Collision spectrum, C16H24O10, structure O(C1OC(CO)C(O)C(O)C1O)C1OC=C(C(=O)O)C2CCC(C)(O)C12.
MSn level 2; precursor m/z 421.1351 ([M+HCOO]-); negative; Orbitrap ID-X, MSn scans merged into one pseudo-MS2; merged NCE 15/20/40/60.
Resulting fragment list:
large (above 30% of base peak):
59.0136	107.0501	125.0607	151.0763	169.0868	213.0761	375.1271
medium (5-30%):
43.0188	71.0136	83.0501	85.0293	89.0243	101.0243	113.0244	119.0349	161.0455
small (below 5%):
41.0031	87.0087	93.0344	133.0658
